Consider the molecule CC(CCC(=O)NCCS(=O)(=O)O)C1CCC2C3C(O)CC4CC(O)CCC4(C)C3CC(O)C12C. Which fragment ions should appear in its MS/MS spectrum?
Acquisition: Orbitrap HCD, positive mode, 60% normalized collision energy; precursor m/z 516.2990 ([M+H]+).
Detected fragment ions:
mass/charge & abundance \\
81.0695 & 16.5 \\
93.0695 & 13.3 \\
95.0851 & 16.1 \\
105.0695 & 17.0 \\
107.0851 & 18.1 \\
119.0852 & 17.2 \\
126.0216 & 100.0 \\
131.0852 & 10.7 \\
133.1008 & 14.6 \\
145.1009 & 18.8 \\
147.1166 & 12.3 \\
157.1009 & 22.5 \\
159.1165 & 18.9 \\
171.1167 & 15.0 \\
183.1168 & 14.6 \\
185.1325 & 18.4 \\
199.1481 & 23.3 \\
209.1327 & 30.3 \\
213.1640 & 15.4 \\
227.1434 & 15.3 \\
